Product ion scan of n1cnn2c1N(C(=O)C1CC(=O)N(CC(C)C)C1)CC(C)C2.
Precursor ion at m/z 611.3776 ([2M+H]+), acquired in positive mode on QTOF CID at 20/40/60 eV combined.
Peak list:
strong (>30%): 306.193
medium (5-30%): 139.098 168.102 193.109 221.104
weak (<5%): 86.096
Ion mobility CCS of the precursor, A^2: 254.1
